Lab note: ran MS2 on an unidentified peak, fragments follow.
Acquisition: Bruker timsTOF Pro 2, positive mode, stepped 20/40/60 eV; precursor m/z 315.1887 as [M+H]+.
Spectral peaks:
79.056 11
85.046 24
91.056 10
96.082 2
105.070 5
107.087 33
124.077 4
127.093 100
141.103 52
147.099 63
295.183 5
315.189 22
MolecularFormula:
C16H24F2N2O2
Elucidated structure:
CCC1(C(=O)N2CCCC3C(=O)NCC32)CCC(F)(F)CC1
